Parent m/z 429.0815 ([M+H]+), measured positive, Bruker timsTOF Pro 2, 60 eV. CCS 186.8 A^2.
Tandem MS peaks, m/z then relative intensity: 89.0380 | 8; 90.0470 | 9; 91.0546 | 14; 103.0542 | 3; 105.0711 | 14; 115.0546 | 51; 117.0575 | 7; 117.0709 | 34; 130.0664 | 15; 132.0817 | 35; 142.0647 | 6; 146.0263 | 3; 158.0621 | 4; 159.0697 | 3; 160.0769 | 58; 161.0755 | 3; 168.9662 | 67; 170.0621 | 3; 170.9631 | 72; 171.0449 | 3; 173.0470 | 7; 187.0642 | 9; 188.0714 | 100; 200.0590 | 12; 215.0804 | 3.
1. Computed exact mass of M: 428.0736
2. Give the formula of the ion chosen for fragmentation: C21H22BrN2O3+
3. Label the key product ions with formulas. 188.0714 C11H10NO2+, 168.9662 C7H6Br+, 160.0769 C10H10NO+, 132.0817 C9H10N+, 130.0664 C9H8N+, 117.0709 C9H9+, 115.0546 C9H7+, 91.0546 C7H7+
4. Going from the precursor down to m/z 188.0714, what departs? C10H12BrNO
5. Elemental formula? C21H21BrN2O3
6. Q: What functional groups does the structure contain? amide, methoxy, benzene ring, pyridine, aryl bromide
7. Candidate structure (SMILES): COc1cccc2c(=O)c(C)c(C(=O)NC(C)Cc3ccccc3Br)[nH]c12
